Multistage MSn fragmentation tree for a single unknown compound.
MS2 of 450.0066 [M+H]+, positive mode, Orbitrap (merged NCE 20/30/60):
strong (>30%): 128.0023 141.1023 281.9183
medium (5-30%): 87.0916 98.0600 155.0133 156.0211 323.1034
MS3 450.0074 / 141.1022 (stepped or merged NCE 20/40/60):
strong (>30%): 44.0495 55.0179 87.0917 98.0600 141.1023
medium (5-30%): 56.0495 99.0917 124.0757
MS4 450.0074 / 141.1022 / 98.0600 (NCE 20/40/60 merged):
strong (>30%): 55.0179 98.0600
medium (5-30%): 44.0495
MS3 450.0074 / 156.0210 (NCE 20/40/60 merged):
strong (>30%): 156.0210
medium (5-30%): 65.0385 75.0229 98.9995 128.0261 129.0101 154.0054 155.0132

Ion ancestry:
C15H18ClIN3O3+, minus C8H5ClINO2 gives C7H13N2O+, minus C2H5N gives C5H8NO+
C15H18ClIN3O3+, minus C8H11IN2O2 gives C7H7ClNO+
Which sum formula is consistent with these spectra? C15H17ClIN3O3. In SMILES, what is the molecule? C=CC(=O)N1CCN(C(=O)CNc2cc(I)c(Cl)cc2O)CC1. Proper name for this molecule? K-Ras(G12C) inhibitor 12.
